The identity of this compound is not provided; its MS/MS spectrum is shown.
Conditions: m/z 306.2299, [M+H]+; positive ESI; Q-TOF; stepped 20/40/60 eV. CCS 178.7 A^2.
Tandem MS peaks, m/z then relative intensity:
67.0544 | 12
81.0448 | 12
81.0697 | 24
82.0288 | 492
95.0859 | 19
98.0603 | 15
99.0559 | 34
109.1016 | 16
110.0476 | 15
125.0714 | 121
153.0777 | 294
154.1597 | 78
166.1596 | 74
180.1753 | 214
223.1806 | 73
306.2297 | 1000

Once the [M+H]+ adduct is accounted for, M = 306.2299 - 1.0073 = 305.2226 Da.
We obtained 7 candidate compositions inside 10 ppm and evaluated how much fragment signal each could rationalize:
C13H28FN5O2 -0.3 ppm, 37%
C14H32N3O2P -1.9 ppm, 31%
C16H27N5O +3.5 ppm, 94%
C16H35NS2 +5.0 ppm, 5%
C13H31N5OS -7.6 ppm, 31%
On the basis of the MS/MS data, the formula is C16H27N5O (+3.5 ppm; 6 rings and double bonds).
Reading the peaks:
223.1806 C13H23N2O+, loss of C3H5N3
180.1753 C12H22N+, loss of C4H6N4O
166.1596 C11H20N+, loss of C5H8N4O
154.1597 C10H20N+, loss of C6H8N4O
153.0777 C6H9N4O+, loss of C10H19N
125.0714 C6H9N2O+, loss of C10H19N3
99.0559 C4H7N2O+, loss of C12H21N3
82.0288 C4H4NO+, loss of C12H24N4
Possible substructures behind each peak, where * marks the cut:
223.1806 *C(=O)NCCN1CCC2(CCCCC2)CC1
180.1753 *CCN1CCC2(CCCCC2)CC1
166.1596 *CN1CCC2(CCCCC2)CC1
154.1597 *N1CCC2(CCCCC2)CC1
With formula C16H27N5O, the structure that explains the spectrum is Cn1cc(C(=O)NCCN2CCC3(CCCCC3)CC2)nn1.
